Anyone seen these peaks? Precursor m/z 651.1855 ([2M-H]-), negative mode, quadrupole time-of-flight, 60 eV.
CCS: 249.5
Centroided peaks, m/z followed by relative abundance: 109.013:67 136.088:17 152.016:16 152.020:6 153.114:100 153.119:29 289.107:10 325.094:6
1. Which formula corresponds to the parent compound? C14H19ClN4OS
2. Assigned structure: Cc1nnc(C(NC(=O)CCc2ccc(Cl)s2)C(C)C)[nH]1
3. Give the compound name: 3-(5-chlorothiophen-2-yl)-N-[2-methyl-1-(5-methyl-4H-1,2,4-triazol-3-yl)propyl]propanamide
